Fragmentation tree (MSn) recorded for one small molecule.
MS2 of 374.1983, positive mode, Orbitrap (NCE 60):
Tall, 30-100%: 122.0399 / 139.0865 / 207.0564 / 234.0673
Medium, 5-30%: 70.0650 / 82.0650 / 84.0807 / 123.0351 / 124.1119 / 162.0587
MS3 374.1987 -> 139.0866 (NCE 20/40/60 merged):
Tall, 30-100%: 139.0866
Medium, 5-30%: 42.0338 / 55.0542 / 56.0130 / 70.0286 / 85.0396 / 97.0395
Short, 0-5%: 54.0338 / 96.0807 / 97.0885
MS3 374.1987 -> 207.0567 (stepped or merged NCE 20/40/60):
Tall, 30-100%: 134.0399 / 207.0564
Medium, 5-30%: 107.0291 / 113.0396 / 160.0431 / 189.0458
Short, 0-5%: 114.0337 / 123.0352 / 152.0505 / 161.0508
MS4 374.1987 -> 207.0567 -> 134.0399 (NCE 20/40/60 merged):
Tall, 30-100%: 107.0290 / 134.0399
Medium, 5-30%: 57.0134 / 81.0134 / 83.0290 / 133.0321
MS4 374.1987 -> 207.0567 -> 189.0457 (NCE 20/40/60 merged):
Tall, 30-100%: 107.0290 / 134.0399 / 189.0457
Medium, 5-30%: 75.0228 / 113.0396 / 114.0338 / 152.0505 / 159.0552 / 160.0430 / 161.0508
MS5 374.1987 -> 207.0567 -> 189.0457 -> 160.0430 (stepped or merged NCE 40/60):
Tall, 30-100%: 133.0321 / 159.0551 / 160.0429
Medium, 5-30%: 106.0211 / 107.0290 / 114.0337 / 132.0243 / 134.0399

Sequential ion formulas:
C19H25FN5O2+ -(C12H14FN3O)-> C7H11N2O+
Precursor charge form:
[M+H]+
So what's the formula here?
C19H24FN5O2
Structure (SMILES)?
NC(=O)C1CC(C(=O)N2CCC(N3CCCC3)C2)=NN1c1ccc(F)cc1
